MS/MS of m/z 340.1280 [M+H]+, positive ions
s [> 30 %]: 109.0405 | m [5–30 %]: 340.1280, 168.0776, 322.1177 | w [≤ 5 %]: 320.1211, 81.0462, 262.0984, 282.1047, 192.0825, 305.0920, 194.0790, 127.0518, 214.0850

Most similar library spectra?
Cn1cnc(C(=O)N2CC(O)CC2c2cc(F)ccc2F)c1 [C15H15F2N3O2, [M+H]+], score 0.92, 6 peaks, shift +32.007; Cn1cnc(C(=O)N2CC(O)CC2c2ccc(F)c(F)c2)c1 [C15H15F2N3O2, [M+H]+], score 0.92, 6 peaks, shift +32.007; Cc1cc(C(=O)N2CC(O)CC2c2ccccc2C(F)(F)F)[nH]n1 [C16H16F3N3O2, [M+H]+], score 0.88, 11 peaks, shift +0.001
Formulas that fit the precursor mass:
C13H17F4N3O3 (+0.4 ppm), C16H16F3N3O2 (+3.7 ppm), C10H19ClFN7O3 (-4.3 ppm), C13H20F3N3O2S (-6.2 ppm), C9H13F4N9O (+8.3 ppm); 61 CHNOPSFCl formulas within 10 ppm
What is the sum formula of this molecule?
C16H16F3N3O2
For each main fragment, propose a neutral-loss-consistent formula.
322.1177 C16H15F3N3O+; 320.1211 C16H16F2N3O2+; 168.0776 C7H10N3O2+
Ring/double-bond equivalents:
9
SMILES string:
Cn1cnc(C(=O)N2CC(O)CC2c2ccccc2C(F)(F)F)c1
MS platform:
Bruker timsTOF Pro 2
Collision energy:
20/40/60 eV combined
Collision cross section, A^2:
168.8
